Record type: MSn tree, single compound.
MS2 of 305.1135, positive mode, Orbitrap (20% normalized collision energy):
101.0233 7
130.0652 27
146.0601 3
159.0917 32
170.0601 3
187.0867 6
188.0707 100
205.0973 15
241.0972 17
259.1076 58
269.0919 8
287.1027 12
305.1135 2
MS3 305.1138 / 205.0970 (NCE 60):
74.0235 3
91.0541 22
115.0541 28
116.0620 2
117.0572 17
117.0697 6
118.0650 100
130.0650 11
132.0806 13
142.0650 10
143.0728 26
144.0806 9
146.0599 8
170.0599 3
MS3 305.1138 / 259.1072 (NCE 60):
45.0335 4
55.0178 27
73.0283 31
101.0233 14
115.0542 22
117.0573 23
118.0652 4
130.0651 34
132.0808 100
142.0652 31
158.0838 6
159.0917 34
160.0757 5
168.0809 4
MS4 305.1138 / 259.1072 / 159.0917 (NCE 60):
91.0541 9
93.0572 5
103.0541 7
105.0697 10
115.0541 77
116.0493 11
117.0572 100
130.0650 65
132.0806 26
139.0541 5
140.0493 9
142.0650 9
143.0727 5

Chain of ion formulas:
C15H17N2O5+, minus C4H4O3 gives C11H13N2O2+
C15H17N2O5+, minus CH2O2 gives C14H15N2O3+, minus C4H4O3 gives C10H11N2+
Which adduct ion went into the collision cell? [M+H]+. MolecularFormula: C15H16N2O5. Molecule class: Carboxylic acids and derivatives / Amino acids, peptides, and analogues. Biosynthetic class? Amino acids and Peptides / Small peptides / Dipeptides. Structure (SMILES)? O=C(O)CCC(=O)NC(Cc1c[nH]c2ccccc12)C(=O)O. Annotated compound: N-(3-carboxypropanoyl)tryptophan. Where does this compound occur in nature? Glycine max.
